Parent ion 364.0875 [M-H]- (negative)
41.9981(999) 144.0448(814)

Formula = C18H15N5O2S
Precursor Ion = C18H14N5O2S-
Smiles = O=C(Cc1csc(-c2ncccn2)n1)NCc1ccc2c(c1)CC(=O)N2
Instrument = Orbitrap ID-X
Collision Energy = NCE 60%
